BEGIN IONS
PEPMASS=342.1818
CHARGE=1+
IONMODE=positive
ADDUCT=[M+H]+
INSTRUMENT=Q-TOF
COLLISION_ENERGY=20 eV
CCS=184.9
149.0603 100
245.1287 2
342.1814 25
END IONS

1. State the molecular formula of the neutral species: C19H23N3O3
2. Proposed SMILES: Cc1nn(Cc2cccc3c2OCCO3)c(C)c1C1CCCC(=O)N1
